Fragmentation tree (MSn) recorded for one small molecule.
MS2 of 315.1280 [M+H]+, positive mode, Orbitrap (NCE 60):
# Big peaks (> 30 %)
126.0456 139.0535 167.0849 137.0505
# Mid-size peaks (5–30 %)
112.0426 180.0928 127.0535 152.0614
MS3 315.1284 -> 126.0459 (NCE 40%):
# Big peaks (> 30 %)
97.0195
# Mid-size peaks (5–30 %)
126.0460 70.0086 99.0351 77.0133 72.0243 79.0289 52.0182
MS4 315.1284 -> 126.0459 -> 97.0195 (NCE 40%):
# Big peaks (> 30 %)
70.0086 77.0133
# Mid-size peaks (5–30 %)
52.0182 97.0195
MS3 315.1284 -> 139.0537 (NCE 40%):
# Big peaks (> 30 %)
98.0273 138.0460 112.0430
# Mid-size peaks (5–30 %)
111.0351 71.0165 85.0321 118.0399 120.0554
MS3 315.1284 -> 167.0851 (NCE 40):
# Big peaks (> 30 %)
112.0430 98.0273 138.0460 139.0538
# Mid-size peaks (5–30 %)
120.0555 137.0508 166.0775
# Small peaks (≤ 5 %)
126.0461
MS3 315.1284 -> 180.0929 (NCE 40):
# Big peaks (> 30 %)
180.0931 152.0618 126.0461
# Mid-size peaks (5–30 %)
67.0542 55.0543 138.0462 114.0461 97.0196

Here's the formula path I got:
C13H20FN4O2S+ -(C8H15NO2S)-> C5H5FN3+ -(CH3N)-> C4H2FN2+
C13H20FN4O2S+ -(C4H9NO2S)-> C9H11FN3+
formula	C13H19FN4O2S
smiles	n1cnc(N2CCCC(N(C)S(=O)(=O)C3CC3)C2)c(F)c1
